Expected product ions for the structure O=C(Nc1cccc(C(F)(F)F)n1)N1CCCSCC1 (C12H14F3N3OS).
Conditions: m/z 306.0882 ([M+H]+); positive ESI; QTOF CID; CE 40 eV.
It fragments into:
mz:73.0115 int:3 [C3H5S+]; mz:75.0271 int:3 [C3H7S+]; mz:88.0225 int:3 [C3H6NS+]; mz:90.0381 int:5 [C3H8NS+]; mz:101.0427 int:10 [C5H9S+]; mz:116.0171 int:3 [C4H6NOS+]; mz:118.0691 int:26 [C5H12NS+]; mz:119.0246 int:4 [C6H3N2O+]; mz:144.0480 int:3 [C6H10NOS+]; mz:146.0219 int:8 [C6H3F3N+]; mz:169.0213 int:97 [C7H3F2N2O+]; mz:187.0320 int:4; mz:189.0275 int:100 [C7H4F3N2O+]
